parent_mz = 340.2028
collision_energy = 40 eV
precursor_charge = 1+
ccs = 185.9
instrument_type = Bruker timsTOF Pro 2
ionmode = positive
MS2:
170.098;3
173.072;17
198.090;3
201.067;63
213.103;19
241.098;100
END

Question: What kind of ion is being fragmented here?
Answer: [M+H]+
Question: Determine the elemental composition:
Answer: C20H25N3O2
Question: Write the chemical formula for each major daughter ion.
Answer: 241.098 C14H13N2O2+, 213.103 C13H13N2O+, 201.067 C11H9N2O2+, 173.072 C10H9N2O+
Question: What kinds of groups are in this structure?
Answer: amide, benzene ring, pyrimidine
Question: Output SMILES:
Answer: CCN(CC1CC1)C(=O)CCc1nc2ccccc2c(=O)n1C1CC1
